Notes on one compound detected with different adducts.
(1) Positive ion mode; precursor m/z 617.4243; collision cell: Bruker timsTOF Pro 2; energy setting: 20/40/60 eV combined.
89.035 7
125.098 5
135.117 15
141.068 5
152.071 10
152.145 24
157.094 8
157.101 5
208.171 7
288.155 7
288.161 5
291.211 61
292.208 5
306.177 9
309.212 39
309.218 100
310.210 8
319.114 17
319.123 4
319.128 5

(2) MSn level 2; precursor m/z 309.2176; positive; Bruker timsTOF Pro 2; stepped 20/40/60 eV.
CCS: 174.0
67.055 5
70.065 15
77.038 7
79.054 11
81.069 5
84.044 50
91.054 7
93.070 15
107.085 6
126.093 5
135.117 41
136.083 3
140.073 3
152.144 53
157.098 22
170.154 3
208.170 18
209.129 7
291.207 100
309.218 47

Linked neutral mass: 308.2085 from 617.4243 as [2M+H]+, 308.2103 from 309.2176 as [M+H]+
1. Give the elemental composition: C17H28N2O3
2. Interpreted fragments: from the [M+H]+ precursor, 291.207 C17H27N2O2+; 157.098 C7H13N2O2+; 152.144 C10H18N+; 135.117 C10H15+; 84.044 C4H6NO+
3. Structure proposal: CC(C(=O)N1CCCC1C1CCCCC1O)C1CCC(=O)N1
